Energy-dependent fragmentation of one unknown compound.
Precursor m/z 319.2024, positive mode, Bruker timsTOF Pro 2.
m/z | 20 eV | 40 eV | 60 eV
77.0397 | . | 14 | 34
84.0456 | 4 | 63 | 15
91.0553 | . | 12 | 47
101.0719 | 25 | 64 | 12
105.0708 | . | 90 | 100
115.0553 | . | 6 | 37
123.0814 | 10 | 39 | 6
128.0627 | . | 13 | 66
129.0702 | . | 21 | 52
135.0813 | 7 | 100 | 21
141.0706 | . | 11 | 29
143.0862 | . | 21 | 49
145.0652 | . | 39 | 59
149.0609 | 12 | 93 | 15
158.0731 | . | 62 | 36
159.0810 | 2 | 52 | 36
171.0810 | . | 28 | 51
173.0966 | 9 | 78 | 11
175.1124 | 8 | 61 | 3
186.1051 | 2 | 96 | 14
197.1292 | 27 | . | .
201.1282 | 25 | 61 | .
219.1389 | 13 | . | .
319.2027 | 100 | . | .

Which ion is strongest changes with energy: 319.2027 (C18H27N2O3+) at the low end, 105.0708 (C8H9+) at the high end.
ADDUCT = [M+H]+
FORMULA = C18H26N2O3
SMILES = COc1ccc(C)cc1C1(CNC(=O)N2CCC2)CCOCC1
